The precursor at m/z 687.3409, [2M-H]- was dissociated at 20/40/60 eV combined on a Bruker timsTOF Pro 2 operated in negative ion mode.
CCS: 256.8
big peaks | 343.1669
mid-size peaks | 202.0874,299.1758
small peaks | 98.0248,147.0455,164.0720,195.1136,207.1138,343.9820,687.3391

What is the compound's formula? C19H24N2O4. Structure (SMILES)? c1(CC(NC(=O)C2CC(=O)N(C3CCCC3)C2)C(=O)O)ccccc1. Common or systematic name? (2R)-2-[(1-cyclopentyl-5-oxopyrrolidin-3-yl)formamido]-3-phenylpropanoic acid.
